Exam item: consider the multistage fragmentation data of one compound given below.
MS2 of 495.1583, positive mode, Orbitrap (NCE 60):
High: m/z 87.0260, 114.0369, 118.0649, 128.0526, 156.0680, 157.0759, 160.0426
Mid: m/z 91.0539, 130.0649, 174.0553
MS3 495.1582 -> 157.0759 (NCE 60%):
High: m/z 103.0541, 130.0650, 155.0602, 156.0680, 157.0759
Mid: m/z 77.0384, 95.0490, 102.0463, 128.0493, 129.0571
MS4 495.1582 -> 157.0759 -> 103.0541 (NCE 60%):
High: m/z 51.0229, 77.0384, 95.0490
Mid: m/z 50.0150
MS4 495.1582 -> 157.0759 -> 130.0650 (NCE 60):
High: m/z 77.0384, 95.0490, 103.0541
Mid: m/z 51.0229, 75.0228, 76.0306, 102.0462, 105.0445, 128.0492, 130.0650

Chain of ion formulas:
C26H27N2O6S+ -(C16H18O6S)-> C10H9N2+ -(C2H2N2)-> C8H7+
C26H27N2O6S+ -(C16H18O6S)-> C10H9N2+ -(CHN)-> C9H8N+
Which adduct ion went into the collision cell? [M+H]+
MolecularFormula: C26H26N2O6S
Chemotaxonomic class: Organic acids and derivatives > Carboxylic acids and derivatives > Amino acids, peptides, and analogues
Any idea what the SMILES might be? CC1(C)SC2C(NC(=O)C(C(=O)Oc3ccc4c(c3)CCC4)c3ccccc3)C(=O)N2C1C(=O)O
Compound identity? Carindacillin
